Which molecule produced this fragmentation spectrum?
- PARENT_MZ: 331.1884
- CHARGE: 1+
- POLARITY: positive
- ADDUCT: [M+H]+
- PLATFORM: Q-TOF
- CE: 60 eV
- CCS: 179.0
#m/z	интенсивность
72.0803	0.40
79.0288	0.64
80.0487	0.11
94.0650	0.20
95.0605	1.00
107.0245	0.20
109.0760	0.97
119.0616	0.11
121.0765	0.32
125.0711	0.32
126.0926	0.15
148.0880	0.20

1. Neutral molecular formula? C16H22N6O2
2. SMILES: CCN1CCOC(CNC(=O)c2cnccn2)C1c1cnn(C)c1
3. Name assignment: N-{[(2S,3S)-4-ethyl-3-(1-methyl-1H-pyrazol-4-yl)morpholin-2-yl]methyl}pyrazine-2-carboxamide
